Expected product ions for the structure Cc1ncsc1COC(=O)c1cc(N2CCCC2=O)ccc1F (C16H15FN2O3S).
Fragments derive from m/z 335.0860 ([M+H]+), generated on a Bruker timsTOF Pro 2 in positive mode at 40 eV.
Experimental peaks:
data:
- [112.022, 100, "C5H6NS+"]
- [85.011, 12]
- [206.062, 11, "C11H9FNO2+"]
- [114.018, 5]
- [178.067, 3, "C10H9FNO+"]
Collision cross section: 175.0
